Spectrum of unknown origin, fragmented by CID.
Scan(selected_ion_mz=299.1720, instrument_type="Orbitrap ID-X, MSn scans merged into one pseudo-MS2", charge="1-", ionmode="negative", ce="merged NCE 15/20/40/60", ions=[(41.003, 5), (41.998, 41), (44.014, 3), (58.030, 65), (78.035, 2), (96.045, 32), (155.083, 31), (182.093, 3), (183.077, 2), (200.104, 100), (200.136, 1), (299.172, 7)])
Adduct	[M-H]-
Precursor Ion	C13H23N4O4-
Diagnostic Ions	41.998 = cyanate
Formula	C13H24N4O4
Smiles	CCCCNC(=O)NC(=O)CN1CCCC(O)(C(N)=O)C1
